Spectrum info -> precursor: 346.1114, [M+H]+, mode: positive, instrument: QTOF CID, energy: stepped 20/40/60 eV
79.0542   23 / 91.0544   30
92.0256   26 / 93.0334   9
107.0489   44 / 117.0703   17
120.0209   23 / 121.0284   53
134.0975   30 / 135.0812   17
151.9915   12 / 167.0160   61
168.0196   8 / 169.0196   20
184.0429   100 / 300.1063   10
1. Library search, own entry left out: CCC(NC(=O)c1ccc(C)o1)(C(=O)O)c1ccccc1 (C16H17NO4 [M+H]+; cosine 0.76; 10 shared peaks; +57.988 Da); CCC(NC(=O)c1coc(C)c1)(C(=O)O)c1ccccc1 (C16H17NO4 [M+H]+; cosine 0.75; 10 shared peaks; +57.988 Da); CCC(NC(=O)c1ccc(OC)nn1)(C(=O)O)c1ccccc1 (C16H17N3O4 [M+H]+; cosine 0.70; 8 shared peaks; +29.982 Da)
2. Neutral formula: C18H19NO4S
3. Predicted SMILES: c1(S(C)=O)ccc(C(=O)NC(CC)(C(=O)O)c2ccccc2)cc1
